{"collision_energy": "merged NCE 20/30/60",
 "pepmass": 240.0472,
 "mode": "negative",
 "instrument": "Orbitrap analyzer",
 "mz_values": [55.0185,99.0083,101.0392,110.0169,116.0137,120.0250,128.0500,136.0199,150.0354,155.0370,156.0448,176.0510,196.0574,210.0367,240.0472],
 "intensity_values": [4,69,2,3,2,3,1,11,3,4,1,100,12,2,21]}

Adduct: [M-H]-
Formula: C11H9F2NO3
Smiles: O=C(O)C1CC(=O)N(c2c(F)cccc2F)C1
